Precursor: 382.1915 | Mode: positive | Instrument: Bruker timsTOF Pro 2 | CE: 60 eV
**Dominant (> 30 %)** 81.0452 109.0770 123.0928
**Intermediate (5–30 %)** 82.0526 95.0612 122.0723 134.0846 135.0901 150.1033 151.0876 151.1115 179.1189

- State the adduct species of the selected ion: [M+H]+
- Seeing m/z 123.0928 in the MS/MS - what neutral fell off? C10H17N3O3S
- What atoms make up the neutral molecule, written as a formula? C17H27N5O3S
- Anyone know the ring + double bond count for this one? 7
- Deduced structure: CCn1cc(C2OCCCC2NS(=O)(=O)c2cn(CC(C)C)cn2)cn1
